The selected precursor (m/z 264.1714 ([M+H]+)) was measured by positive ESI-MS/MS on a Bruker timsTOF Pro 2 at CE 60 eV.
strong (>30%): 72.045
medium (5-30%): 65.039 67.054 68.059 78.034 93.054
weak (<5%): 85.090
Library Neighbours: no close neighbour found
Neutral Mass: 263.1634
Candidate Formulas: C14H21N3O2 (+2.8 ppm), C13H26ClNO2 (-4.1 ppm), C11H25N3O2S (-10.0 ppm); 8 CHNOPSFCl formulas within 10 ppm
Formula: C14H21N3O2
Smiles: Cc1cccc(OC2CCN(C(=O)N(C)C)CC2)n1
